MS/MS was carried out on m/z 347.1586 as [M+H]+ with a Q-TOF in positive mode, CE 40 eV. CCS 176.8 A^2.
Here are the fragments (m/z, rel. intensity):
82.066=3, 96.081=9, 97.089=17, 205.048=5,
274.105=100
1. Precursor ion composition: C16H22F3N2O3+
2. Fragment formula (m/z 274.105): C13H15F3NO2+
3. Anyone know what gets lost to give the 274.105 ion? C3H7NO
4. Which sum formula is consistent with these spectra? C16H21F3N2O3
5. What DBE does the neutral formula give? 6
6. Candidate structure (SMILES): CN(C)C(=O)C1CCCN1CCOc1ccc(OC(F)(F)F)cc1
